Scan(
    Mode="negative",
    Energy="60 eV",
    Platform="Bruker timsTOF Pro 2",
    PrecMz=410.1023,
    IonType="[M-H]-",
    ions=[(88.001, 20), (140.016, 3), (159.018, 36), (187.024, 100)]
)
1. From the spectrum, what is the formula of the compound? C18H17ClF3N5O
2. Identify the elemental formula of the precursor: C18H16ClF3N5O-
3. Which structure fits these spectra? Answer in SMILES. c1(C2(CNc3ccc4nnc(C(F)(F)F)n4n3)CCOCC2)cccc(Cl)c1
4. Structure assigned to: N-{[4-(3-chlorophenyl)oxan-4-yl]methyl}-3-(trifluoromethyl)-[1,2,4]triazolo[4,3-b]pyridazin-6-amine
